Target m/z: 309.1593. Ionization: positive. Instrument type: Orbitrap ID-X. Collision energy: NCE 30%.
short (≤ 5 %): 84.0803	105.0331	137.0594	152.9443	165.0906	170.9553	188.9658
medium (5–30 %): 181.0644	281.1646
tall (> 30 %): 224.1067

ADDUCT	[M+H]+
FORMULA	C19H20N2O2
NAME	4-(biphenyl-4-ylcarbonyl)-3-ethylpiperazin-2-one
SMILES	CCC1C(=O)NCCN1C(=O)c1ccc(-c2ccccc2)cc1
